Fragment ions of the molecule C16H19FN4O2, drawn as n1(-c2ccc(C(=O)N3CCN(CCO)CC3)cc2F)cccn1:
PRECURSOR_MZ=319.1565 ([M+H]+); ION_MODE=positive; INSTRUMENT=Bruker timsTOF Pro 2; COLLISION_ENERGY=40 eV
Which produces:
abundant, over 30%:
189.0465
less abundant, 5 to 30%:
134.0409	161.0511
low abundance, up to 5%:
133.0451	141.0454
CCS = 182.5
